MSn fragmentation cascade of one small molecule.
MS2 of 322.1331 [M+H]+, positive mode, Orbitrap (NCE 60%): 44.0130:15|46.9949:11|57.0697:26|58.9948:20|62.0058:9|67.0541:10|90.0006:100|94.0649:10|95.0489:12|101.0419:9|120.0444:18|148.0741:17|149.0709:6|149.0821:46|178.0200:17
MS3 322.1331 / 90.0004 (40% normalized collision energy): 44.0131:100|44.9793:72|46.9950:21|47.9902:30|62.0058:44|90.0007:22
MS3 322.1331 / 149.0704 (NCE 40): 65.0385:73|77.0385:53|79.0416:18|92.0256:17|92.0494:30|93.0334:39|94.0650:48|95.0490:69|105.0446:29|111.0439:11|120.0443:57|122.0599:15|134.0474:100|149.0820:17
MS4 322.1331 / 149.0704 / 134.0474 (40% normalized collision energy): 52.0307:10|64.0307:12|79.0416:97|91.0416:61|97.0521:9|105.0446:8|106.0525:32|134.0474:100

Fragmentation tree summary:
C14H20N5O2S+, minus C12H16N4O gives C2H4NOS+
Q: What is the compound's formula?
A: C14H19N5O2S
Q: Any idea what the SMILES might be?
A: COc1ccccc1-n1nnnc1SCC(=O)NC(C)(C)C
Q: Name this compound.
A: N-(tert-butyl)-2-{[1-(2-methoxyphenyl)-1H-tetraazol-5-yl]thio}acetamide
